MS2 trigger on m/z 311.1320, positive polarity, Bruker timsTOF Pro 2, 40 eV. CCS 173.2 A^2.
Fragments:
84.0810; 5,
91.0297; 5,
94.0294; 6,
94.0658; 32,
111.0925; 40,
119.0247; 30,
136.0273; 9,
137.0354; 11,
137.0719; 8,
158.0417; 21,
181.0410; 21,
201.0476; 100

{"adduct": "[M+H]+", "formula": "C14H16F2N4O2", "smiles": "N#CC1CCN(C(=O)Nc2cccc(OCC(F)F)n2)CC1", "name": "4-cyano-N-[6-(2,2-difluoroethoxy)pyridin-2-yl]piperidine-1-carboxamide"}
